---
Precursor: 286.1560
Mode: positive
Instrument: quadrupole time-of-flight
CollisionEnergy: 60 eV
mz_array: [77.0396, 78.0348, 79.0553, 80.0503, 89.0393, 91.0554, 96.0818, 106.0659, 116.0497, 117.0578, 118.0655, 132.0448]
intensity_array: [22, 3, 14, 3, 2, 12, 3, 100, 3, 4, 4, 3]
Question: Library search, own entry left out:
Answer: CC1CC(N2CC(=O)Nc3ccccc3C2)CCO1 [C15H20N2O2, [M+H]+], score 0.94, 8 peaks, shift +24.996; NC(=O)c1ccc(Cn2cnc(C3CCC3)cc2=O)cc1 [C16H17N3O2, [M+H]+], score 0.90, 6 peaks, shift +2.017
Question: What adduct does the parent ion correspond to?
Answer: [M+H]+
Question: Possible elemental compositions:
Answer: C13H20FN3O3 (-0.5 ppm), C15H24ClNO2 (-2.9 ppm), C16H19N3O2 (+3.5 ppm); 20 CHNOPSFCl formulas within 10 ppm
Question: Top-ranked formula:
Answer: C16H19N3O2
Question: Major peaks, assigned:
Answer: 118.0655 C8H8N+, 106.0659 C7H8N+, 91.0554 C7H7+, 79.0553 C6H7+, 77.0396 C6H5+
Question: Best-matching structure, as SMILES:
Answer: CCC(C#N)(CC)C(=O)N1CC(=O)Nc2ccccc2C1
